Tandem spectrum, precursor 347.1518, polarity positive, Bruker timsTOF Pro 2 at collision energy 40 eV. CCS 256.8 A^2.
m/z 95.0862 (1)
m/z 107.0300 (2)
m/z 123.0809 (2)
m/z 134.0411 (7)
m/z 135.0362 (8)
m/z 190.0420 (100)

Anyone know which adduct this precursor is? [M+H]+
Exact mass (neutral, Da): 346.1441
Possible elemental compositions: C17H19FN4O3 (+1.2 ppm), C10H27N4O5PS (+1.6 ppm), C12H20ClFN8O (+3.6 ppm); 71 CHNOPSFCl formulas within 10 ppm
What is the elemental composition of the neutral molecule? C17H19FN4O3
Label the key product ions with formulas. 190.0420 C9H5FN3O+
List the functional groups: carboxylic acid; amide; benzene ring; piperidine; aryl fluoride
Translate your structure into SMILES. O=C(O)CCC1CCCCN1C(=O)c1cnn(-c2ccc(F)cc2)n1
